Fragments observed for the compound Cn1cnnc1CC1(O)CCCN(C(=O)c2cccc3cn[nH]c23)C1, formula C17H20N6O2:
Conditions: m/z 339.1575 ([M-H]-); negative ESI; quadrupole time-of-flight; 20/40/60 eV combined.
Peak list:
major, above 30% of base peak: 242.0937 [C13H12N3O2-],339.1582 [C17H19N6O2-] | moderate, 5-30%: 81.0343 [C5H5O-],96.0573 [C4H6N3-],116.0388 [C7H4N2-],117.0463 [C7H5N2-],224.0830 [C13H10N3O-],321.1465 [C17H17N6O-] | minor, below 5%: 145.0403 [C8H5N2O-],159.0561 [C9H7N2O-],161.0355
Collision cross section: 177.0
